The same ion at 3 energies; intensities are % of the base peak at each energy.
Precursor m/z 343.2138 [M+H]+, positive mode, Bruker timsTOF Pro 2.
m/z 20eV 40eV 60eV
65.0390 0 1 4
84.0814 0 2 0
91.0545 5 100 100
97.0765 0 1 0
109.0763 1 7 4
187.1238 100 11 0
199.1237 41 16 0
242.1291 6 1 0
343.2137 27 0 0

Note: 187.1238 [C12H15N2+] is the top peak at low CE, replaced by 91.0545 [C7H7+] once the energy is high.
{"fragments": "199.1237 C13H15N2+; 187.1238 C12H15N2+; 91.0545 C7H7+", "formula": "C19H26N4O2", "smiles": "Cc1nn(Cc2ccccc2)c(C)c1CNC(=O)NCC1(O)CCC1"}
